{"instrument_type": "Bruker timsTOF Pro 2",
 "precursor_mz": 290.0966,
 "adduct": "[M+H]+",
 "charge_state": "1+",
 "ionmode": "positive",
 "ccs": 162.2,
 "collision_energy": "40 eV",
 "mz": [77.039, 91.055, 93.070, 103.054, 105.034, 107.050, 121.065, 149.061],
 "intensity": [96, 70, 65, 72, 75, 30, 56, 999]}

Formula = C14H15N3O2S
Smiles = c1cc(CNc2nc(C3CC3)ns2)c2c(c1)OCCO2
